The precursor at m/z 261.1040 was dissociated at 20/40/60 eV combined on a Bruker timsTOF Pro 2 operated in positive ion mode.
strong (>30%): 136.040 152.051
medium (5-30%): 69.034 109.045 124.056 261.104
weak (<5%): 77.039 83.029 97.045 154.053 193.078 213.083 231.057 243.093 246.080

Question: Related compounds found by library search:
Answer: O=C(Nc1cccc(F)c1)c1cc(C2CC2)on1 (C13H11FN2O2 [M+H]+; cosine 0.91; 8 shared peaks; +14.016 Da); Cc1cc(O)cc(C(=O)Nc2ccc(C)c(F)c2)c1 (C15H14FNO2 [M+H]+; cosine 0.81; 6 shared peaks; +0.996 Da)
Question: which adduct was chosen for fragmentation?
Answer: [M+H]+
Question: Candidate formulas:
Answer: C14H13FN2O2 (+2.4 ppm), C7H10F2N8O (+8.3 ppm), C9H16N4O3S (+9.3 ppm); 22 CHNOPSFCl formulas within 10 ppm
Question: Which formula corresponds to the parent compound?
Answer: C14H13FN2O2
Question: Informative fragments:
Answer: 109.045 = fluorobenzyl; 77.039 = phenyl
Question: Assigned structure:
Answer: Cc1ccc(F)cc1NC(=O)c1cc(C2CC2)on1
Question: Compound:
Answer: 5-cyclopropyl-N-(5-fluoro-2-methylphenyl)-1,2-oxazole-3-carboxamide
